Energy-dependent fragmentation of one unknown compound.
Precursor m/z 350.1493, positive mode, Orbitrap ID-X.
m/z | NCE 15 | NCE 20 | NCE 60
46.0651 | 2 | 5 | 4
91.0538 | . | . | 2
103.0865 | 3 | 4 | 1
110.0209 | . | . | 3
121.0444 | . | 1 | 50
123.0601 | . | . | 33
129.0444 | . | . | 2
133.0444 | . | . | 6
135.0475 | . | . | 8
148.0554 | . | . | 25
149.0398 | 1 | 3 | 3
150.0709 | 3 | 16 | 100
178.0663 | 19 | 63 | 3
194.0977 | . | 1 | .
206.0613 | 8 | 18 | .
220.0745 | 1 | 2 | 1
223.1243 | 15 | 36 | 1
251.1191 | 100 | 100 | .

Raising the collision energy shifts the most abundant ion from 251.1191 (C13H16FN2O2+) to 150.0709 (C9H9FN+).
- What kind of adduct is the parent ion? [M+H]+
- Key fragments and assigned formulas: 251.1191 C13H16FN2O2+; 223.1243 C12H16FN2O+; 206.0613 C11H9FNO2+; 178.0663 C10H9FNO+; 150.0709 C9H9FN+; 148.0554 C9H7FN+; 123.0601 C8H8F+; 121.0444 C8H6F+
- Candidate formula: C15H19F4N3O2
- Deduced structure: CCNC(=O)CNC(=O)C(NCC(F)(F)F)c1ccc(F)cc1C
